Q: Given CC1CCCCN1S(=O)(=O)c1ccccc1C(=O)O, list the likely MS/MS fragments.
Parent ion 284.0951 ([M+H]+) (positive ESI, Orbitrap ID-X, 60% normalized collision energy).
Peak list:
m/z	Intensität	Zuordnung
55.054	1.00	C4H7+
65.039	0.37	C5H5+
83.086	0.07	C6H11+
84.081	0.40	C5H10N+
93.034	0.09	C6H5O+
95.049	0.10	C6H7O+
104.049	0.06
105.034	0.06	C7H5O+
111.044	0.09
120.044	0.17
121.029	0.45	C7H5O2+
130.040	0.32
168.996	0.14	C7H5O3S+
184.007	0.17	C7H6NO3S+
196.007	0.06	C8H6NO3S+
